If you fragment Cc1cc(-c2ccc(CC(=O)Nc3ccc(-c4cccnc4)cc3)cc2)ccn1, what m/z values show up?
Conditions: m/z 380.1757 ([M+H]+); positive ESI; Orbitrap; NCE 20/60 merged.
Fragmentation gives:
167.073 = 0.02 / 170.084 = 0.03 / 182.097 = 0.03 / 183.104 = 1.00 / 184.112 = 0.03 / 210.092 = 0.23 / 380.176 = 0.36
